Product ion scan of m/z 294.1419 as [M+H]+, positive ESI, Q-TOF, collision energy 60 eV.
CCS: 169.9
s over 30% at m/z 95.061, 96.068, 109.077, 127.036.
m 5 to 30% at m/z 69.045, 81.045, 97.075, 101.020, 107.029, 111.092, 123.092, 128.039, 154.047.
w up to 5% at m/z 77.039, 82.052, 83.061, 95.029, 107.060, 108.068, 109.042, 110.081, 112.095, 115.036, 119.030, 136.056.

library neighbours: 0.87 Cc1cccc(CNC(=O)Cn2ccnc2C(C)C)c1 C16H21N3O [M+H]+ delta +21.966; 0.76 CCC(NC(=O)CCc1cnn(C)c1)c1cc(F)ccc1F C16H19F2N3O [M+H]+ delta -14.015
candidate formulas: C12H18F3N3O2 (-1.7 ppm), C15H17F2N3O (+2.2 ppm), C12H24ClN3OS (+6.0 ppm), C9H20ClN7O2 (-7.1 ppm), C12H21F2N3OS (-9.3 ppm); 20 CHNOPSFCl formulas within 10 ppm
formula: C15H17F2N3O
fragments: 127.036 C7H5F2+; 109.077 C6H9N2+; 95.061 C5H7N2+
smiles: CC(C)c1nccn1CC(=O)NCc1cc(F)cc(F)c1
